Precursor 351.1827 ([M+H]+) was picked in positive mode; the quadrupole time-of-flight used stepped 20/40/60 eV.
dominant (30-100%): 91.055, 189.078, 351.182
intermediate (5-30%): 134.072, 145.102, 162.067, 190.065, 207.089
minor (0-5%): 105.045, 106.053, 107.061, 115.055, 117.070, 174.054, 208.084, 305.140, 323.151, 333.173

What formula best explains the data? C20H22N4O2. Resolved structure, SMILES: Cc1cc(C(=O)NCC2(c3ccccc3)CCC2)c2c(=O)[nH]n(C)c2n1.
